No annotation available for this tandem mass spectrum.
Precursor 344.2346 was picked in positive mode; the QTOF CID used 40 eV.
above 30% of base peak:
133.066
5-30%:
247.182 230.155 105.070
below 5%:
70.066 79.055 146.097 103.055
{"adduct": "[M+H]+", "formula": "C20H29N3O2", "smiles": "CCc1ccc(C(=O)N2CCCC(CNC(=O)C3CCCN3)C2)cc1"}
